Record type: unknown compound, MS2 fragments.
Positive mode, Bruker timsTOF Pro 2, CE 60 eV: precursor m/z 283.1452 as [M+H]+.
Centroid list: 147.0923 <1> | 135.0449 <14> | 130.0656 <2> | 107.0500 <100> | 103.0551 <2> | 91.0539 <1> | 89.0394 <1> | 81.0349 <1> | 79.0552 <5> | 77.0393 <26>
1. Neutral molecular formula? C17H18N2O2
2. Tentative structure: C1(c2ccncc2)CCCN1Cc1ccc(C(=O)O)cc1
3. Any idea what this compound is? 4-{[2-(pyridin-4-yl)pyrrolidin-1-yl]methyl}benzoic acid
